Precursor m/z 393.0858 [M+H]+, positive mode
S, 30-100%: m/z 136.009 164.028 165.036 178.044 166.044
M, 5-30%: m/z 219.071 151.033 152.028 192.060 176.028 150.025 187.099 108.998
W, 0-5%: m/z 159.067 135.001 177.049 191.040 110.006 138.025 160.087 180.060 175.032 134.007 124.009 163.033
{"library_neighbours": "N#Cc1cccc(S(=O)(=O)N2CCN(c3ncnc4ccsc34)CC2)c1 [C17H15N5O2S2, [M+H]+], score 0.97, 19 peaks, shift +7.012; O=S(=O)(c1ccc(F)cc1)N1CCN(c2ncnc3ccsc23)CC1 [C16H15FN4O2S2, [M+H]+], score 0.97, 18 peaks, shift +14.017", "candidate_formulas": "C14H24ClF2O4PS (-1.1 ppm), C17H17FN4O2S2 (+2.1 ppm), C22H14F2N2OS (-2.5 ppm), C14H10F6N6O (-8.9 ppm); 203 CHNOPSFCl formulas within 10 ppm", "formula": "C17H17FN4O2S2", "smiles": "Cc1ccc(S(=O)(=O)N2CCN(c3ncnc4ccsc34)CC2)c(F)c1", "instrument": "Bruker timsTOF Pro 2", "collision_energy": "60 eV", "ccs": "186.2"}
